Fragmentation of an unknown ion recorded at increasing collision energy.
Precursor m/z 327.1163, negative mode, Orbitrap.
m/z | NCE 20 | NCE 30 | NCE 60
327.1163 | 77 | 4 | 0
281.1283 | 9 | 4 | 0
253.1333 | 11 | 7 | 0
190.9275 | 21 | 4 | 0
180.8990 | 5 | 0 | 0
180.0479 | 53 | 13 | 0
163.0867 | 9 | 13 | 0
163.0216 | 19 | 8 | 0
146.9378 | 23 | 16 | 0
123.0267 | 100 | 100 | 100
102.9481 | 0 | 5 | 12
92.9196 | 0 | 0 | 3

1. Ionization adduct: [M-H]-
2. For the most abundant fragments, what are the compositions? 180.0479 C9H10NOS-; 163.0867 C9H11N2O-; 163.0216 C9H7OS-; 123.0267 C7H7S-
3. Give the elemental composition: C18H20N2O2S
4. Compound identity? N'-(3-methoxy-4-methylbenzylidene)-2-[(2-methylphenyl)sulfanyl]acetohydrazide
5. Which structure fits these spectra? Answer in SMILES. COc1cc(C=NNC(=O)CSc2ccccc2C)ccc1C
